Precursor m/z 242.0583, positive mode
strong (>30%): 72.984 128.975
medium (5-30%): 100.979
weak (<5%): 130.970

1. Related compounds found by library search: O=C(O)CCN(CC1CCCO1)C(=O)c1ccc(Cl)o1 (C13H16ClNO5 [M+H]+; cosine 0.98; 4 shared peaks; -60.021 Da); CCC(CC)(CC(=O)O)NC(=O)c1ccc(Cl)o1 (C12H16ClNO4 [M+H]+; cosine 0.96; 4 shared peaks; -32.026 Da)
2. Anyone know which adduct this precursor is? [M+H-CH3OH]+
3. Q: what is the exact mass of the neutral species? 273.0768
4. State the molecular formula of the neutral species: C12H16ClNO4
5. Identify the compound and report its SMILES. COCCC1COCCN1C(=O)c1ccc(Cl)o1
6. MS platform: Bruker timsTOF Pro 2
7. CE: 60 eV
8. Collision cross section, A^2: 147.3
